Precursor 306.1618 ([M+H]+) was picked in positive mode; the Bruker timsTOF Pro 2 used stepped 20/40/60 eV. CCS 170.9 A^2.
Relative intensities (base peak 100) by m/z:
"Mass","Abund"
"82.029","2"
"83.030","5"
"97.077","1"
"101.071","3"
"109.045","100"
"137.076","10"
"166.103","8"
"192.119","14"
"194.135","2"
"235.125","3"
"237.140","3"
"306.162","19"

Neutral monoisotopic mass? 305.1540. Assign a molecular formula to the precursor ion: C16H21FN3O2+. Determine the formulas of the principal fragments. 192.119 C12H15FN+, 166.103 C10H13FN+, 137.076 C9H10F+, 109.045 C7H6F+, 101.071 C4H9N2O+. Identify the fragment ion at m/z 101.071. C4H9N2O+. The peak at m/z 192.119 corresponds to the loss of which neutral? C4H6N2O2. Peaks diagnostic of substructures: 109.045 = fluorobenzyl. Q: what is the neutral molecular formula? C16H20FN3O2. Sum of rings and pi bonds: 8. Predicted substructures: tertiary amine, benzene ring, aryl fluoride. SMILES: Cc1noc(COC2CN(C(C)Cc3ccccc3F)C2)n1.
